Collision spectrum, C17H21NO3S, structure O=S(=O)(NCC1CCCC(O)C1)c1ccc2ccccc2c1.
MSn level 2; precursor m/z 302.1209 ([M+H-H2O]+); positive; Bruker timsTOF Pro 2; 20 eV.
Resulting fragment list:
- S, 30-100%: 302.1216 [C17H20NO2S+]; 220.0430 [C11H10NO2S+]; 191.0166 [C10H7O2S+]
- M, 5-30%: 208.0430 [C10H10NO2S+]; 127.0548 [C10H7+]; 95.0858 [C7H11+]
- W, 0-5%: 193.0120; 110.0962 [C7H12N+]
